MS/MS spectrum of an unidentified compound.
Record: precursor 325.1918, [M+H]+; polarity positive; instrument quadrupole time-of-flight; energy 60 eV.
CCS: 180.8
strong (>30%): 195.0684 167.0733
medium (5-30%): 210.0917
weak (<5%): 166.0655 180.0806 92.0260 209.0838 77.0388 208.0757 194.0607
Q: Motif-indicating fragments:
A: 77.0388 = phenyl
Q: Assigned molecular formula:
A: C20H24N2O2
Q: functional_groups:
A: amide; aniline nitrogen; benzene ring
Q: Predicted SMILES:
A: CC(NC(=O)c1ccccc1N(C)c1ccccc1)C1CCCO1
